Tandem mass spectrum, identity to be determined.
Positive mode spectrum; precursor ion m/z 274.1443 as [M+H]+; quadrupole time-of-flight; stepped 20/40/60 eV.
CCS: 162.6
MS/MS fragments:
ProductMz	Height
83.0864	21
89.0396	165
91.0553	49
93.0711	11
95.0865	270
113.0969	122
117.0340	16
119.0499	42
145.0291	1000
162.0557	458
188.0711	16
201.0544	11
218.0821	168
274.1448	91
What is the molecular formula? C16H19NO3
Top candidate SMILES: CC1(C)CC(NC(=O)c2coc3ccccc23)CCO1
